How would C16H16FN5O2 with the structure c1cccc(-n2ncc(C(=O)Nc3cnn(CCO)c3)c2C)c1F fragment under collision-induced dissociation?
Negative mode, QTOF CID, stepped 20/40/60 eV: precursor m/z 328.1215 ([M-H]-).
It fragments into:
picco 90.035: 0.04
picco 108.021: 0.06
picco 110.042: 0.62
picco 154.053: 0.17
picco 155.062: 1.00 = C10H7N2-
picco 175.068: 0.72 = C10H8FN2-
picco 308.115: 0.04 = C16H14N5O2-
picco 328.122: 0.93 = C16H15FN5O2-
